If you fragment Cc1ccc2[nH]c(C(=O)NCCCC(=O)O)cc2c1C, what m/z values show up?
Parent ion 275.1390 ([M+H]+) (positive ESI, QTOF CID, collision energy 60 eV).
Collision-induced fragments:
> 30 %: [117.0702]
5–30 %: [91.0545 115.0546 130.0657 131.0730 144.0810]
≤ 5 %: [172.0748]
